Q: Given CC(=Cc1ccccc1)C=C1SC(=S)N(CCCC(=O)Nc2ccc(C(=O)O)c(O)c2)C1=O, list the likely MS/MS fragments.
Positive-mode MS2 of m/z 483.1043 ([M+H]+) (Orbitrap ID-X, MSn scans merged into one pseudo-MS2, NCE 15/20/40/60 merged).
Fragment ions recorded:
intense (30-100%): 100.0214 / 128.0165 / 330.0621 | moderate (5-30%): 67.0414 / 69.0333 / 115.0542 / 141.0699 / 169.0650 / 302.0673 / 317.0931 / 405.1453 | faint (0-5%): 41.0387 / 71.9901 / 91.0541 / 204.0660 / 248.0954 / 285.1025 / 303.1144 / 305.1295 / 331.1084
